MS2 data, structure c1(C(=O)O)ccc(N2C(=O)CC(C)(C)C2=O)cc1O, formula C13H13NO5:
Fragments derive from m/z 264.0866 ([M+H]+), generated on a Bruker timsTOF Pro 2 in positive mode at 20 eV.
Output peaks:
Mz 136.0392 Int 13 C7H6NO2+; Mz 152.0356 Int 13 C7H6NO3+; Mz 180.0300 Int 100 C8H6NO4+; Mz 194.0827 Int 13 C10H12NO3+; Mz 204.0647 Int 16 C11H10NO3+; Mz 218.0813 Int 86 C12H12NO3+; Mz 236.0922 Int 22 C12H14NO4+; Mz 264.0875 Int 76 C13H14NO5+
CCS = 222.0
